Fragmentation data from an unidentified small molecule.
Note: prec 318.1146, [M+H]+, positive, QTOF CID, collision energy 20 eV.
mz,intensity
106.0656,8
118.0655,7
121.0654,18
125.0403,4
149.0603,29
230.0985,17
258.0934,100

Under [M+H]+, neutral M equals 318.1146 - 1.0073 = 317.1073 Da.
Formula: C17H16FNO4, +3.1 ppm, RDBE 10 (one of 51 candidates at 10 ppm).
Identify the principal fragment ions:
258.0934 C15H13FNO2+, loss of C2H4O2
230.0985 C14H13FNO+, loss of C3H4O3
125.0403 C7H6FO+, loss of C10H11NO3
118.0655 C8H8N+, loss of C9H9FO4
106.0656 C7H8N+, loss of C10H9FO4
These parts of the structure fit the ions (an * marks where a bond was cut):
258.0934 *C(NC(=O)COc1ccccc1F)c1ccccc1
125.0403 *COc1ccccc1F
106.0656 *NC(*)c1ccccc1
Structure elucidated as O=C(COc1ccccc1F)NC(C(=O)OC)c1ccccc1; its formula is C17H16FNO4.
